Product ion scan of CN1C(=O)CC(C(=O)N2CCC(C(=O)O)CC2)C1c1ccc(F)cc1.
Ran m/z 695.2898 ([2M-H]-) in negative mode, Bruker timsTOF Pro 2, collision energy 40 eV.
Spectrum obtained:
strong (>30%): 347.1407
medium (5-30%): 303.1510
weak (<5%): 98.0236
Collision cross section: 258.7
